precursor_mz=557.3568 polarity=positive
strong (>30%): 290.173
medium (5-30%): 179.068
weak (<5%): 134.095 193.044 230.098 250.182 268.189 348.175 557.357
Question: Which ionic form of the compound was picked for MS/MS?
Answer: [2M+Na]+
Question: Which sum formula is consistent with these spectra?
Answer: C15H25NO3
Question: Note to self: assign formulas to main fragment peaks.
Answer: 290.173 C15H25NNaO3+, 179.068 C8H12NaO3+
Question: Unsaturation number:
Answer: 4
Question: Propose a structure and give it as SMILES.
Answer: CCC(CC)(CC(=O)N1CCC2CCCC21)C(=O)O
Question: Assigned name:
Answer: 2,2-diethyl-4-{octahydrocyclopenta[b]pyrrol-1-yl}-4-oxobutanoic acid
Question: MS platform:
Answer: Bruker timsTOF Pro 2
Question: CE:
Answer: stepped 20/40/60 eV
Question: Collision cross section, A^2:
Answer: 290.6
